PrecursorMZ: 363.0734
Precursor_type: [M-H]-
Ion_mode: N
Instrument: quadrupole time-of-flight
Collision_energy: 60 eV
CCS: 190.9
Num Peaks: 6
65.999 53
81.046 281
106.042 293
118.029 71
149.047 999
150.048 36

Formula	C16H14F2N4O2S
Smiles	Cc1sc(NC(=O)c2cnn(C)c2)nc1-c1ccc(OC(F)F)cc1
